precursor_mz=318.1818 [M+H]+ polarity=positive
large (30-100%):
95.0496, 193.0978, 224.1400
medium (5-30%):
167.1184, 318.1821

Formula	C17H23N3O3
Fragments	224.1400 C11H18N3O2+; 193.0978 C10H13N2O2+; 95.0496 C6H7O+
Rdbe	8
Groups	amide, furan, imidazole
Smiles	Cc1ccc(CN(C)C(=O)C2CCCOC2c2nccn2C)o1
Name	(2R,3R)-N-methyl-2-(1-methyl-1H-imidazol-2-yl)-N-[(5-methylfuran-2-yl)methyl]oxane-3-carboxamide
Instrument	Bruker timsTOF Pro 2
Collision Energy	20 eV
Ccs	169.7
